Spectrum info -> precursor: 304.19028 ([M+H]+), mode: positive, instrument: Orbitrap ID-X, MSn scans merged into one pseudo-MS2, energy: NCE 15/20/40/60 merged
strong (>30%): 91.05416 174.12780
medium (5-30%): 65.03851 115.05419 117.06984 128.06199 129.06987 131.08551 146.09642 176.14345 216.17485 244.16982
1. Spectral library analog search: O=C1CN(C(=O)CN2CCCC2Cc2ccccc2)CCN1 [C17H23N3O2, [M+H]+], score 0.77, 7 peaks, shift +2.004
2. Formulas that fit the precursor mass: C13H26ClN5O (+1.4 ppm), C18H25NO3 (-1.5 ppm), C12H26N5O2P (+2.0 ppm), C11H22FN7O2 (+3.6 ppm), C11H25N7OS (-3.7 ppm); 8 CHNOPSFCl formulas within 5 ppm
3. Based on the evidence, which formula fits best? C18H25NO3
4. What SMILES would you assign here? CC(=O)OC(C)(C)C(=O)N1CCCCC(c2ccccc2)C1
